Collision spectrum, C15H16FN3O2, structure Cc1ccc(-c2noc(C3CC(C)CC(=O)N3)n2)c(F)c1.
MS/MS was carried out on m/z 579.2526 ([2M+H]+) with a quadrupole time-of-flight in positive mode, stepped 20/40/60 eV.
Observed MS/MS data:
69.0338 144
112.0763 999
151.0656 90
